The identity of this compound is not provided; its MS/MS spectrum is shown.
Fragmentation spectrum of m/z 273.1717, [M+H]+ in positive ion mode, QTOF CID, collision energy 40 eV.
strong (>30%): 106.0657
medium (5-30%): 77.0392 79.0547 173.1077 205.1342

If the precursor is [M+H]+, then M = 273.1717 - 1.0073 = 272.1644 Da.
Mass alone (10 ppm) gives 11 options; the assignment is C15H20N4O, error +2.6 ppm, RDBE 8.
Which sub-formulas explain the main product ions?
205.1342 C12H17N2O+, loss of C3H4N2
173.1077 C11H13N2+, loss of C4H8N2O
106.0657 C7H8N+, loss of C8H13N3O
77.0392 C6H5+, loss of C9H16N4O
For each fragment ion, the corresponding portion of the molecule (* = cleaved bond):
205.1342 *C1CC(OC)CN1Cc1cncc(C)c1
173.1077 *C1CC(*)N(Cc2cncc(C)c2)C1
106.0657 *Cc1cncc(C)c1
We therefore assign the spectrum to COC1CC(c2ncc[nH]2)N(Cc2cncc(C)c2)C1, a compound of formula C15H20N4O.
